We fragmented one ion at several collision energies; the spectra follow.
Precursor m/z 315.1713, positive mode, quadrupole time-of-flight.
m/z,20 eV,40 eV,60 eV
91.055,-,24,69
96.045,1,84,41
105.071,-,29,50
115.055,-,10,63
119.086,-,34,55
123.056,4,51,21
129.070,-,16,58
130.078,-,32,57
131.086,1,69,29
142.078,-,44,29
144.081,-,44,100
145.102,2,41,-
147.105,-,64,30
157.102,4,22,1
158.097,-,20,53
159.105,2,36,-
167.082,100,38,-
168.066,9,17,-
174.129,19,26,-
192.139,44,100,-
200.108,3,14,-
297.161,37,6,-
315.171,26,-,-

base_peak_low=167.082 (C8H11N2O2+); base_peak_high=144.081 (C10H10N+)
{"adduct": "[M+H]+", "fragments": "297.161 C18H21N2O2+, 200.108 C13H14NO+, 192.139 C12H18NO+, 174.129 C12H16N+, 168.066 C8H10NO3+, 167.082 C8H11N2O2+, 159.105 C11H13N+, 158.097 C11H12N+", "formula": "C18H22N2O3", "smiles": "C(C(=O)N1CCOC(c2ccc(C)cc2C)C1)c1cc(C)on1"}
